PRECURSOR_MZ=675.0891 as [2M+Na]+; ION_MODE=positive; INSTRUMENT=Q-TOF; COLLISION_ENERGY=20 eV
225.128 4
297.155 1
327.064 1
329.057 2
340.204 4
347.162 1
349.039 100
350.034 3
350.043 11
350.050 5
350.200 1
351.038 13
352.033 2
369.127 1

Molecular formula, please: C12H14N4O3S2.
